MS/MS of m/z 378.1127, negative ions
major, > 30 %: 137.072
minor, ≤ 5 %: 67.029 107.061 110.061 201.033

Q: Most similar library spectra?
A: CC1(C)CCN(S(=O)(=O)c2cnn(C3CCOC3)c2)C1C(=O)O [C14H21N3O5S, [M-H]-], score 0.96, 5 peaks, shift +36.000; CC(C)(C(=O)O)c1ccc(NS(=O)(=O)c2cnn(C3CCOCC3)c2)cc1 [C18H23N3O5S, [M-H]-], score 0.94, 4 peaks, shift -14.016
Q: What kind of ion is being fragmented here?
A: [M-H]-
Q: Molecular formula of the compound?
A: C17H21N3O5S
Q: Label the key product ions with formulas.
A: 137.072 C7H9N2O-, 107.061 C6H7N2-, 67.029 C3H3N2-
Q: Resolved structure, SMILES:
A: CC(C)(C(=O)O)c1ccc(NS(=O)(=O)c2cnn(C3CCOC3)c2)cc1
Q: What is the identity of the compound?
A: 2-methyl-2-{4-[1-(oxolan-3-yl)-1H-pyrazole-4-sulfonamido]phenyl}propanoic acid
Q: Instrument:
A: Bruker timsTOF Pro 2
Q: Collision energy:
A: 60 eV
Q: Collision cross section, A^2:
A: 256.3
